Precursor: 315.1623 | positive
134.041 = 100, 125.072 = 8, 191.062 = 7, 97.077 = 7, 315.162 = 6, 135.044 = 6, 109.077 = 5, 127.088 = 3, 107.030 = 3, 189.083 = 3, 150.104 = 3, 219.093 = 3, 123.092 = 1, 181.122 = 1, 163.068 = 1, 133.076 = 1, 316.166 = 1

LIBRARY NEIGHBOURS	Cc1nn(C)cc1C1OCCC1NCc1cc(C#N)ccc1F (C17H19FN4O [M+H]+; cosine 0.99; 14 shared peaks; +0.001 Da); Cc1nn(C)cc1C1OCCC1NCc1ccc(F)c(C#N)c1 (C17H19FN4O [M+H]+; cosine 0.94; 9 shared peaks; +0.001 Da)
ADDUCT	[M+H]+
NEUTRAL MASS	314.1543
FORMULA	C17H19FN4O
FRAGMENTS	191.062 C10H8FN2O+, 134.041 C8H5FN+, 125.072 C6H9N2O+
GROUPS	secondary amine, nitrile, benzene ring, pyrazole, aryl fluoride
SMILES	c1(C)nn(C)cc1C1OCCC1NCc1cccc(C#N)c1F
NAME	3-({[(2R,3S)-2-(1,3-dimethyl-1H-pyrazol-4-yl)oxolan-3-yl]amino}methyl)-2-fluorobenzonitrile
INSTRUMENT	Bruker timsTOF Pro 2
COLLISION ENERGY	40 eV
CCS	163.5
